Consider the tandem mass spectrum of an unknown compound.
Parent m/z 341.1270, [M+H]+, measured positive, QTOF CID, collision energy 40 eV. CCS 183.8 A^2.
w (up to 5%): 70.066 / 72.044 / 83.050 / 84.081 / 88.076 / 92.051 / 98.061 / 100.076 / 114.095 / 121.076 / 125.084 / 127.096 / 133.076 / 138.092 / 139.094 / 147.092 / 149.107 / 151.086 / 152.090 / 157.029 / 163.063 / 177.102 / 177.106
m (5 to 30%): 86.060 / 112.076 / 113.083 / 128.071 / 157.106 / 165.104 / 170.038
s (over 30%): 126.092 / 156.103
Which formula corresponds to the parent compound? C16H21ClN2O4. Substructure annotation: amide, methoxy, tertiary amine, benzene ring, morpholine, aryl chloride. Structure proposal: COc1ccc(NC(=O)CN2CCOC3COCCC32)cc1Cl.
